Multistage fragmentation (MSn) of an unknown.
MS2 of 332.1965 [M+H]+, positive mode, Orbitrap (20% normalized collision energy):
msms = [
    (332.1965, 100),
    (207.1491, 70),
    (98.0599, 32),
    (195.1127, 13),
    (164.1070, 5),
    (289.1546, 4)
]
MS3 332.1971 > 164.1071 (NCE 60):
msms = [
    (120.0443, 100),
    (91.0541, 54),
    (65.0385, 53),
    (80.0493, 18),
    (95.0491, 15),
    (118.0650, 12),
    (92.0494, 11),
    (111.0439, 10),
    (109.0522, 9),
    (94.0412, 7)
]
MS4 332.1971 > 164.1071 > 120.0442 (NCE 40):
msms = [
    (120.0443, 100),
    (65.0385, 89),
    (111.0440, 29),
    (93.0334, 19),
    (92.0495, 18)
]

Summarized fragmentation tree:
C18H26N3O3+ -(C8H12N2O2)-> C10H14NO+ -(C3H8)-> C7H6NO+
So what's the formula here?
C18H25N3O3
SMILES:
CCOc1ccccc1N1CCN(C(=O)C2CCCC(=O)N2)CC1
